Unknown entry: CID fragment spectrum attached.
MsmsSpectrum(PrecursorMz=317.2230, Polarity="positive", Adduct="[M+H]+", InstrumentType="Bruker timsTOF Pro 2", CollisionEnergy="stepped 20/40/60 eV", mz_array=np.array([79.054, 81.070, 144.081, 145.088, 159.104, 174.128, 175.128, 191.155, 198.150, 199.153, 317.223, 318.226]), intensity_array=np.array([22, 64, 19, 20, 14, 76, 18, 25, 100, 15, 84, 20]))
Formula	C19H28N2O2
Groups	amide, alcohol, aniline nitrogen, benzene ring
Name	4-(3-ethyl-1-methyl-2,3,4,5-tetrahydro-1H-1,4-benzodiazepine-4-carbonyl)cyclohexan-1-ol
Smiles	C1c2ccccc2N(C)CC(CC)N1C(=O)C1CCC(O)CC1
